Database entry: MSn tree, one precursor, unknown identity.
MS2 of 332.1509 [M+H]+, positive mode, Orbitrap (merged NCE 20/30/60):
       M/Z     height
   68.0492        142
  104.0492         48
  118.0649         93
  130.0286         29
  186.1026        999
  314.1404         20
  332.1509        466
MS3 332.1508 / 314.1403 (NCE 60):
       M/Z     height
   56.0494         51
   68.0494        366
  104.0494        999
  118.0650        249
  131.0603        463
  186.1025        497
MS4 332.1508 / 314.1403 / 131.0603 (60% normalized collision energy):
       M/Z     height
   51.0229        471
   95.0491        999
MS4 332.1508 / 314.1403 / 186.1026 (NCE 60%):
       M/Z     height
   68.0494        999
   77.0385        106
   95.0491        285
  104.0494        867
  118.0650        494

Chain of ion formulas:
C19H18N5O+, minus H2O gives C19H16N5+, minus C11H9N3 gives C8H7N2+
C19H18N5O+, minus H2O gives C19H16N5+, minus C8H4N2 gives C11H12N3+
Formula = C19H17N5O
Smiles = Cn1c(CCNC(=O)c2cccc(C#N)c2)nnc1-c1ccccc1
